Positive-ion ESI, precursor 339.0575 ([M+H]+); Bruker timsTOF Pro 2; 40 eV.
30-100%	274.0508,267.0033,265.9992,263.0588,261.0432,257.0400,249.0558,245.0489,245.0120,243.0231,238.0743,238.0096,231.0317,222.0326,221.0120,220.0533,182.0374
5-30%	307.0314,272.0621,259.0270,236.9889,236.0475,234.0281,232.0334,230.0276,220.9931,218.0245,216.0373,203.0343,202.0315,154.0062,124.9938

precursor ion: C15H16ClN2O3S+
neutral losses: CH4O (methanol) to 307.0314
formula: C15H15ClN2O3S
smiles: COCc1ncc(C(=O)N2CC(C)Oc3c(Cl)cccc32)s1
